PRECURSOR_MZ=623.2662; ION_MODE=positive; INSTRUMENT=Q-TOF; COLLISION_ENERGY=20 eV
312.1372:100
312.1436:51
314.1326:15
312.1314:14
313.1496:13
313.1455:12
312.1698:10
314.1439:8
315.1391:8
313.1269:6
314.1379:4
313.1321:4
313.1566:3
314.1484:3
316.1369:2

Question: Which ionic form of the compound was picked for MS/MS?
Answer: [2M+H]+
Question: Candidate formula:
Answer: C14H21N3O3S
Question: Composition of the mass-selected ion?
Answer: C28H43N6O6S2+
Question: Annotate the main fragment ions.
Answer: 312.1372 C14H22N3O3S+
Question: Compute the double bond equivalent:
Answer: 6
